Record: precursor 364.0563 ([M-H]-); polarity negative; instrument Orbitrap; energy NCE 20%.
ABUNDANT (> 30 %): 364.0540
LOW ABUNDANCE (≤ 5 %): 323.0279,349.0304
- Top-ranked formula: C19H12FN3O2S
- Translate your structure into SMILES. CC1=NN=C(c2cc3c(F)cccc3s2)c2cc3oc(=O)[nH]c3cc2C1
- Compound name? Afizagabar
